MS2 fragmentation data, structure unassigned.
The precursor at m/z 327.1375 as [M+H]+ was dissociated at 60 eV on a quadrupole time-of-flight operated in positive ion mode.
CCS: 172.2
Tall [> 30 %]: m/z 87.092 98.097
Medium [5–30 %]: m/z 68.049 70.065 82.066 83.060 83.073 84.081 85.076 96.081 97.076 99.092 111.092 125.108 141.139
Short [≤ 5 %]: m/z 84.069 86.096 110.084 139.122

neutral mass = 326.1300
formula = C15H22N2O4S
groups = phenol; methoxy; tertiary amine; sulfonamide; benzene ring; piperazine
smiles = COc1cccc(O)c1S(=O)(=O)N1CCN(CC2CC2)CC1
